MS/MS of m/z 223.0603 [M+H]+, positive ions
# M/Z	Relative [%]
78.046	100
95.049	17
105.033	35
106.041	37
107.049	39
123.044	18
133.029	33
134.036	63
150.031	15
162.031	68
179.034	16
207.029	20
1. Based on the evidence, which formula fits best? C11H10O5
2. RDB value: 7
3. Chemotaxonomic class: Hydroxycoumarins
4. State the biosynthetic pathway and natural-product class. Shikimates and Phenylpropanoids; Coumarins; Simple coumarins
5. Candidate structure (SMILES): COc1cc2ccc(=O)oc2c(O)c1OC
6. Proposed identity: Fraxidin
7. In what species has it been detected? Saposhnikovia divaricata, Salsola laricifolia, Fraxinus ornus and others
8. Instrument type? Orbitrap ID-X
9. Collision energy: 60% (normalized)
